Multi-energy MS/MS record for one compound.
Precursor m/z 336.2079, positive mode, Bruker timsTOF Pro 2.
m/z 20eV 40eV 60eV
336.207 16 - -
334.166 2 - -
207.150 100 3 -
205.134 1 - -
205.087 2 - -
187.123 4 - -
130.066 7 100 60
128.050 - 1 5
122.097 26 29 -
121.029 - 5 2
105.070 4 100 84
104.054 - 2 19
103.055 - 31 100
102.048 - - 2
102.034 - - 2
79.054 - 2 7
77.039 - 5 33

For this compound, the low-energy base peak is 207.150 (C12H19N2O+) and the high-energy base peak is 103.055 (C8H7+).
{"adduct": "[M+H]+", "fragments": "207.150 C12H19N2O+, 130.066 C9H8N+, 122.097 C8H12N+, 105.070 C8H9+, 103.055 C8H7+, 77.039 C6H5+", "formula": "C21H25N3O", "smiles": "CCN(CC(=O)NCCc1ccccc1)C(C)c1ccc(C#N)cc1"}
